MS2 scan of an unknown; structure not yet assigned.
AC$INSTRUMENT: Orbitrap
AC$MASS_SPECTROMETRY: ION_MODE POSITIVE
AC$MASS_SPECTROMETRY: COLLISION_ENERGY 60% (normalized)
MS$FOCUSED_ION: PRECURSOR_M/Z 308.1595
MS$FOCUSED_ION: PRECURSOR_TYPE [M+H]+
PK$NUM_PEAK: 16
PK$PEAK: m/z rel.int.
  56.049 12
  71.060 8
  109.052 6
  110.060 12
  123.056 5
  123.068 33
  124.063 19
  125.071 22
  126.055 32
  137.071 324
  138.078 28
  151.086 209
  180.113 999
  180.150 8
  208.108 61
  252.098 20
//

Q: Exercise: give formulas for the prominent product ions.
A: 208.108 C10H14N3O2+; 180.113 C9H14N3O+; 151.086 C8H11N2O+; 137.071 C7H9N2O+; 126.055 C6H8NO2+; 123.068 C7H9NO+
Q: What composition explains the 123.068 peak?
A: C7H9NO+
Q: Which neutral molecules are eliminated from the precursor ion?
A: C5H8O2 (C5H8O2 (Boc group as isobutene + CO2)) to 208.108
Q: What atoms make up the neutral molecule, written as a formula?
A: C15H21N3O4
Q: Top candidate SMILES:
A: COc1cc(N2CCN(C(=O)OC(C)(C)C)CC2=O)ccn1
